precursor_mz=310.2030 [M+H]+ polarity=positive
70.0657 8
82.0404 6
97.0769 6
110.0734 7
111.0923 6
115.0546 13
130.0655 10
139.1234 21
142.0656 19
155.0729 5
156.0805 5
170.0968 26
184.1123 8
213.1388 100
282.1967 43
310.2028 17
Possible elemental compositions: C18H23N5 (+1.2 ppm), C11H28N5O3P (+8.9 ppm), C15H27N5S (-9.7 ppm); 16 CHNOPSFCl formulas within 10 ppm. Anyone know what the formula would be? C18H23N5. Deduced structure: c1(C2CCN(Cc3cnnn3CC)CC2)c[nH]c2ccccc12. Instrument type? Bruker timsTOF Pro 2. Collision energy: 20/40/60 eV combined. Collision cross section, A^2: 181.6.
